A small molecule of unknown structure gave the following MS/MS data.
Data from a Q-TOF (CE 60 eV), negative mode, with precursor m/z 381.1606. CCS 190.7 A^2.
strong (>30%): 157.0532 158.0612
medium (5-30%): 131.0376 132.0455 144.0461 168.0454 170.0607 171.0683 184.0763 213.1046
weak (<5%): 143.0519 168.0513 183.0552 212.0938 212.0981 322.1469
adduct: [M-H]-
neutral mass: 382.1693
precursor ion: C22H22FN2O3-
fragments: 212.0938 C13H12N2O-, 184.0763 C12H10NO-, 171.0683 C11H9NO-, 170.0607 C11H8NO-, 158.0612 C10H8NO-, 157.0532 C10H7NO-, 132.0455 C8H6NO-, 131.0376 C8H5NO-
formula: C22H23FN2O3
rdbe: 12
groups: carboxylic acid, methoxy, tertiary amine, benzene ring, indole, piperidine, aryl fluoride
smiles: COc1ccc2[nH]cc(C3CCN(Cc4ccc(C(=O)O)cc4F)CC3)c2c1
